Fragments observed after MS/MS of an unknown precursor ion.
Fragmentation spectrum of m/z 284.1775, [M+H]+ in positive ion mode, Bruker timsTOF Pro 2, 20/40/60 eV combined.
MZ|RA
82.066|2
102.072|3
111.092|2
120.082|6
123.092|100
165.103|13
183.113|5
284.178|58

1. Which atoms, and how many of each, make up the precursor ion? C14H23FN3O2+
2. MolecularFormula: C14H22FN3O2
3. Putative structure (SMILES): Cc1nn(C)c(C)c1CCC(=O)N1CC(F)CC1CO
